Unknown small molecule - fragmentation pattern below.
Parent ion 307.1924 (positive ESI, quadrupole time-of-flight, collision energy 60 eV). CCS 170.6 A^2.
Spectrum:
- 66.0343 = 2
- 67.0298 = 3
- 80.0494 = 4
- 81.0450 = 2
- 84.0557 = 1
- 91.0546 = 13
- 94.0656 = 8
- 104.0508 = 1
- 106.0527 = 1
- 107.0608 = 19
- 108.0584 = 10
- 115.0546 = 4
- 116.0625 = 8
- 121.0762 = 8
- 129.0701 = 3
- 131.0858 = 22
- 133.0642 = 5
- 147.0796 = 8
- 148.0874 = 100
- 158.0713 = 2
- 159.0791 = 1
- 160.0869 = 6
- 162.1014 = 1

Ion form [M+H]+; neutral M computed as 307.1924 - 1.0073 = 306.1851.
Candidates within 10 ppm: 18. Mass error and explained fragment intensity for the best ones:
C16H23FN4O -1.5 ppm, 95%
C19H22N4 +2.2 ppm, 95%
C16H26N4S -8.8 ppm, 95%
Rather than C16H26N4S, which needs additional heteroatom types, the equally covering C19H22N4 is selected (+2.2 ppm, RDBE 11).
Interpretation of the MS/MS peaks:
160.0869 C9H10N3+, loss of C10H13N
148.0874 C8H10N3+, loss of C11H13N
147.0796 C8H9N3+, loss of C11H14N
133.0642 C7H7N3+, loss of C12H16N
131.0858 C10H11+, loss of C9H12N4
129.0701 C10H9+, loss of C9H14N4
116.0625 C9H8+, loss of C10H15N4
115.0546 C9H7+, loss of C10H16N4
91.0546 C7H7+, loss of C12H16N4; benzyl/tropylium
Bond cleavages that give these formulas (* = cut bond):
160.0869 *Cc1cnc2nc(C)cc(C)n12
148.0874 *c1cnc2nc(C)cc(C)n12
147.0796 *c1cnc2nc(C)cc(C)n12
131.0858 *C1CCc2c(C)cccc21
Confirmed: c1ccc(C)c2c1C(NCc1cnc3nc(C)cc(C)n13)CC2 (C19H22N4).
